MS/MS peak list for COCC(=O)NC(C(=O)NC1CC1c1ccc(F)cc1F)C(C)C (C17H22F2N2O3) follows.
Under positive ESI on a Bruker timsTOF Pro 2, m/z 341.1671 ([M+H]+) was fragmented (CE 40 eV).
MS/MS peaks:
72.082 23 C4H10N+
84.082 553 C5H10N+
86.097 84 C5H12N+
116.108 176 C6H14NO+
127.036 54 C7H5F2+
133.045 57
144.102 999 C7H14NO2+
151.036 22 C9H5F2+
153.052 349 C9H7F2+
170.078 50 C9H10F2N+
